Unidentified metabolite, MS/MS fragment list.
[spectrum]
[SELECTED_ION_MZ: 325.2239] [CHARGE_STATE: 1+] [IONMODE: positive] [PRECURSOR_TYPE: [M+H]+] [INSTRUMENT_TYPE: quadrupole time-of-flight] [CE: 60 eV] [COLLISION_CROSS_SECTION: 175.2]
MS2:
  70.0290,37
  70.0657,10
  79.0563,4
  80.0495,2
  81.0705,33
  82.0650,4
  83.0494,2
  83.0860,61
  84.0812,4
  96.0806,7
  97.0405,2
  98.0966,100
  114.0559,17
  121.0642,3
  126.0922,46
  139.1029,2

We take [M+H]+, so the intact neutral weighs 325.2239 - 1.0073 = 324.2166 Da.
My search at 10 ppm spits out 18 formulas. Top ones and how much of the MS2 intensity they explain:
C16H28N4O3 +1.5 ppm, 98%
C10H29N8O2P +4.7 ppm, 99%
C9H25FN10O2 +6.2 ppm, 98%
Parsimony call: C16H28N4O3 (+1.5 ppm, RDBE 5) beats C10H29N8O2P, which covers the fragments equally but needs more heteroatom kinds.
Main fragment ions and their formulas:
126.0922 C7H12NO+, loss of C9H17N3O2
114.0559 C5H8NO2+, loss of C11H21N3O
98.0966 C6H12N+, loss of C10H17N3O3
83.0860 C6H11+, loss of C10H18N4O3
81.0705 C6H9+, loss of C10H20N4O3
70.0657 C4H8N+, loss of C12H21N3O3
70.0290 C3H4NO+, loss of C13H25N3O2
Substructure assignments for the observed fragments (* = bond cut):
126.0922 *C(=O)N1CCCCCC1
114.0559 *C(=O)N1CCOCC1
98.0966 *N1CCCCCC1
83.0860 *CCCCCC*
The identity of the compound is O=C(N1CCCCCC1)N1CCN(C(=O)N2CCOCC2)CC1, formula C16H28N4O3.
